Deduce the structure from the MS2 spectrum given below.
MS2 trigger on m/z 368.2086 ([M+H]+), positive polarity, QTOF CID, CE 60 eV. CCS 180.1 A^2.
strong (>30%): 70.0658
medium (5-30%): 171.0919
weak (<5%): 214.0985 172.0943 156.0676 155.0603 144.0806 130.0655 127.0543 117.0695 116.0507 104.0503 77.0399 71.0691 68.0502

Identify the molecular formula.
C20H25N5O2
Predicted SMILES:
O=C(NC1CC1)C1CCCN1C(=O)NCCc1cnn(-c2ccccc2)c1
